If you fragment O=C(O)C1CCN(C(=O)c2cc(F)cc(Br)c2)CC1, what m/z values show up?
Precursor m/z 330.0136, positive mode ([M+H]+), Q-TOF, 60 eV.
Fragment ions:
#Product m/z	rel. int.	ion
94.022	160	C6H3F+
152.934	28
172.940	999	C6H3BrF+
200.940	405
